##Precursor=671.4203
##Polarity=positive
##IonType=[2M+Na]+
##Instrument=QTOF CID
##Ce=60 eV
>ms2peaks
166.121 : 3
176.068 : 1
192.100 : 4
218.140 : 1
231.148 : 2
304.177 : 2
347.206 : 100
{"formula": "C16H28N4O3", "fragments": "347.206 C16H28N4NaO3+", "groups": "amide; methoxy", "smiles": "CCC(CC)N(CCOC)C(=O)c1cn(C2CCOCC2)nn1"}
